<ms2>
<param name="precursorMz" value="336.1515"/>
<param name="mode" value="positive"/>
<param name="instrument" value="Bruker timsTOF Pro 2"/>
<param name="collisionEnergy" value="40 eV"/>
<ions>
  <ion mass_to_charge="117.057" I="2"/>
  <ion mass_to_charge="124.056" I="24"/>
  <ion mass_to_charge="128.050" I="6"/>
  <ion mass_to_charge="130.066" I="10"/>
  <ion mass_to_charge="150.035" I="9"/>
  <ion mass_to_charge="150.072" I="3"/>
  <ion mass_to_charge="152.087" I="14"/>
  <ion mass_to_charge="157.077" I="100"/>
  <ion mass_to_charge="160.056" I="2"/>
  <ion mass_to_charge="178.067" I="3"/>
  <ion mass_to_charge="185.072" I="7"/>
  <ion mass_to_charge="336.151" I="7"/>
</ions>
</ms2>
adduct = [M+H]+
candidate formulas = C20H18FN3O (+2.5 ppm), C12H22FN5O3S (+4.4 ppm), C19H26ClNS (-9.6 ppm); 46 CHNOPSFCl formulas within 10 ppm
formula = C20H18FN3O
fragments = 152.087 C9H11FN+; 130.066 C9H8N+; 124.056 C7H7FN+
smiles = O=C(Cc1cnn(-c2ccccc2)c1)N1CCCc2ccc(F)cc21
name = 1-(7-fluoro-1,2,3,4-tetrahydroquinolin-1-yl)-2-(1-phenyl-1H-pyrazol-4-yl)ethan-1-one
